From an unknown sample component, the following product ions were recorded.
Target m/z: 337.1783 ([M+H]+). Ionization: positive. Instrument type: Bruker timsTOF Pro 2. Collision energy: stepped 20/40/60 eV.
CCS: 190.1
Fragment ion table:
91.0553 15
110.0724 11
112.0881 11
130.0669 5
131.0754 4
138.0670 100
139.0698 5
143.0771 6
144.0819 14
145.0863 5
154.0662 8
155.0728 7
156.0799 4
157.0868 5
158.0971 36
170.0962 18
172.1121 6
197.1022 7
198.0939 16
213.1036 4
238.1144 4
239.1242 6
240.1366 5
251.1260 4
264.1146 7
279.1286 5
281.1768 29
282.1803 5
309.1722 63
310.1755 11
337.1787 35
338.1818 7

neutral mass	336.1699
fragments	138.0670 C6H8N3O+, 112.0881 C5H10N3+, 110.0724 C5H8N3+, 91.0553 C7H7+
formula	C18H20N6O
smiles	Cc1ccc(-n2nnc(C(=O)Nc3cc(C)nn3C)c2C2CC2)cc1
